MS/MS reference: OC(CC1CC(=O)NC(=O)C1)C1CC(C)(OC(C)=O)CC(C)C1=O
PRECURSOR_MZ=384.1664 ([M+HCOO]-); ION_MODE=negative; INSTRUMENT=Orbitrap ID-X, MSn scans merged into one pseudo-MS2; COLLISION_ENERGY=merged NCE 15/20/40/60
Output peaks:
41.998 | 17 = CNO-; 43.019 | 10 = C2H3O-; 44.998 | 22 = CHO2-; 58.030 | 5 = C2H4NO-; 69.034 | 100 = C4H5O-; 95.014 | 12 = C5H3O2-; 110.025 | 5 = C5H4NO2-; 112.040 | 7 = C5H6NO2-; 154.051 | 67 = C7H8NO3-; 278.138 | 13
